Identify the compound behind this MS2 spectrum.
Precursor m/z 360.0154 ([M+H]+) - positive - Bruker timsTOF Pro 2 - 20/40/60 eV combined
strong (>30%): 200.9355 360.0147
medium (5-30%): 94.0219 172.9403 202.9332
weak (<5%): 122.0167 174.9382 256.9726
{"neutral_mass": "359.0070", "precursor_ion": "C16H12BrFN3O+", "formula": "C16H11BrFN3O", "groups": "amide; benzene ring; pyrazole; aryl fluoride; aryl bromide", "name": "2-bromo-6-fluoro-N-(1-phenyl-1H-pyrazol-4-yl)benzamide", "smiles": "O=C(Nc1cnn(-c2ccccc2)c1)c1c(F)cccc1Br"}
